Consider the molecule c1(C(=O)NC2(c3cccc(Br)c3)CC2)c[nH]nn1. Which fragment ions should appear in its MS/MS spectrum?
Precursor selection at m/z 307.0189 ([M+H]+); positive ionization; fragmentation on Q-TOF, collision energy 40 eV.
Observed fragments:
# ABUNDANT [above 30% of base peak]
96.020 [C3H2N3O+]	116.063 [C9H8+]	117.058	130.066 [C9H8N+]	212.008 [C9H11BrN+]
# LESS ABUNDANT [5-30%]
115.055 [C9H7+]	128.063	132.082 [C9H10N+]	143.074 [C10H9N+]	144.081 [C10H10N+]	154.066	155.073	157.076	193.962 [C8H5BrN+]	195.976 [C8H7BrN+]	199.088	207.977 [C9H7BrN+]	235.995
Ion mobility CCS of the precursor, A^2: 163.2
